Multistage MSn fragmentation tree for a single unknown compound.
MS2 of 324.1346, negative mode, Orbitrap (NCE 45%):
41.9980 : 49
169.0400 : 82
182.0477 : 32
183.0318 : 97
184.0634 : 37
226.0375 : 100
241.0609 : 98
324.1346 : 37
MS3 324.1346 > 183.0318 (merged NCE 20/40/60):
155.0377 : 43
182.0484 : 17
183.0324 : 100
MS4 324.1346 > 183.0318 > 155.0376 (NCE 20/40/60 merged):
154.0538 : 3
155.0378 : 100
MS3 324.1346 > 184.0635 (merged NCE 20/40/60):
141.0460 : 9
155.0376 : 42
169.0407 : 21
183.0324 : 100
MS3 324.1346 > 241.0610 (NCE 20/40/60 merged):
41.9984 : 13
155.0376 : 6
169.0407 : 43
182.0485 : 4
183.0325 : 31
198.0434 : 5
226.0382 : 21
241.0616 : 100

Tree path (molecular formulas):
C18H18N3O3- -(C7H13N2O)-> C11H5NO2- -(CO)-> C10H5NO-
C18H18N3O3- -(C7H10NO2)-> C11H8N2O-
- Which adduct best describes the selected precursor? [M-H]-
- Give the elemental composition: C18H19N3O3
- Structure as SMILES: COc1ccc2nccc(C(=O)Nc3cc(C(C)(C)C)no3)c2c1
